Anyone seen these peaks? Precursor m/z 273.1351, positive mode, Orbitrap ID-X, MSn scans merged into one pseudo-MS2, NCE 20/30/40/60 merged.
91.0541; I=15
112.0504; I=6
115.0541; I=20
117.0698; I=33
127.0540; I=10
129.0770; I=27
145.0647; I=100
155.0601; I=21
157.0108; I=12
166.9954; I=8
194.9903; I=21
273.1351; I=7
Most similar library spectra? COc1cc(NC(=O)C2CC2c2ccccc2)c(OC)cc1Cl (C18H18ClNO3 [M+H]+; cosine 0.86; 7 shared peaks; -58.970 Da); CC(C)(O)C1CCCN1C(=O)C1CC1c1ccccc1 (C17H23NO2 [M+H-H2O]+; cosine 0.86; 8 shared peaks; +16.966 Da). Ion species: [M+H]+. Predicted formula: C14H16N4O2. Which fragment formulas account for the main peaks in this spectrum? 145.0647 C10H9O+, 129.0770 C4H9N4O+, 117.0698 C9H9+. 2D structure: N(CCc1n[nH]c(=O)[nH]1)C(=O)C1CC1c1ccccc1.
